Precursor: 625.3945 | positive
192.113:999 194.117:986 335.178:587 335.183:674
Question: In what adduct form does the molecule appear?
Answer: [2M+H]+
Question: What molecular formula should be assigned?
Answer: C18H24N4O
Question: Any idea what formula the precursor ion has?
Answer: C36H49N8O2+
Question: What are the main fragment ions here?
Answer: 192.113 C10H14N3O+
Question: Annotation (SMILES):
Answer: CC(NC(=O)N1CCC(Cc2cnn(C)c2)C1)c1ccccc1
Question: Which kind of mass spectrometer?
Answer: Bruker timsTOF Pro 2
Question: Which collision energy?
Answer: 60 eV
Question: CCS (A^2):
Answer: 239.0
